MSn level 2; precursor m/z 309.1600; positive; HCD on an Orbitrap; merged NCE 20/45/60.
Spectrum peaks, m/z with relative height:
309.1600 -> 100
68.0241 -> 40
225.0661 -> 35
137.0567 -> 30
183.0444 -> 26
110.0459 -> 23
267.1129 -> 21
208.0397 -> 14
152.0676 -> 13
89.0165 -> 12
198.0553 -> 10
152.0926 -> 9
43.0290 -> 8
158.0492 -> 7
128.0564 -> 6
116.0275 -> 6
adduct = [M+H]+
formula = C12H20N8S
name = 6-[3-(METHYLSULFANYL)-1H-1,2,4-TRIAZOL-1-YL]-N2,N4-BIS(PROPAN-2-YL)-1,3,5-TRIAZINE-2,4-DIAMINE
smiles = CSc1ncn(-c2nc(NC(C)C)nc(NC(C)C)n2)n1
